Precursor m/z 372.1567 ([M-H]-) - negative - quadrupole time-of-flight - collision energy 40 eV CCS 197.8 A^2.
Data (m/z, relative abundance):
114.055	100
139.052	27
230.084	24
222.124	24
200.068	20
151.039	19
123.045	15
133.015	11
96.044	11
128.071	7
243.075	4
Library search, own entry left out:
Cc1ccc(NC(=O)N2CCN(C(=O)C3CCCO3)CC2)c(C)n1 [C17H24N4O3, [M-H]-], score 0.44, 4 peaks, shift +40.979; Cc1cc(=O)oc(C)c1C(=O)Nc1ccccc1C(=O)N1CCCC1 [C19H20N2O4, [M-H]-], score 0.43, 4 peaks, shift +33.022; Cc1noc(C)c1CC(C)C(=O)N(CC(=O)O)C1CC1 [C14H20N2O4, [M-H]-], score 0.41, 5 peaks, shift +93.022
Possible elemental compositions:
C19H23N3O5 (+0.6 ppm), C22H28ClNS (+2.4 ppm), C15H27F3NO4P (+2.7 ppm), C22H22F3NO (-3.7 ppm), C21H25FNO2P (+8.8 ppm); 76 CHNOPSFCl formulas within 10 ppm
Determine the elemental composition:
C19H23N3O5
The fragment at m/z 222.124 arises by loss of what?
C8H6O3
Compute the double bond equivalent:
10
Deduced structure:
COc1ccc(C(=O)N2CCCCC2c2nnc(C3CCCO3)o2)c(O)c1
